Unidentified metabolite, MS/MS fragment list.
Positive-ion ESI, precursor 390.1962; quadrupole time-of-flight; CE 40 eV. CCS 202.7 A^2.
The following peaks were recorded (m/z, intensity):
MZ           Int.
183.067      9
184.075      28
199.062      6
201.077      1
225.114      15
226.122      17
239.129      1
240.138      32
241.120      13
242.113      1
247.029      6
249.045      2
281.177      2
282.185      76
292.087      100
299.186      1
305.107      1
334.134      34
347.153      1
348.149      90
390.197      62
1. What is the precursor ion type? [M+H]+
2. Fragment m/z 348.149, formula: C16H22N5O2S+
3. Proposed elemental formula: C19H27N5O2S
4. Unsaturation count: 9
5. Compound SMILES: CCCCn1c(-c2cnn(C(C)C)c2)nc2cc(S(=O)(=O)N(C)C)ccc21
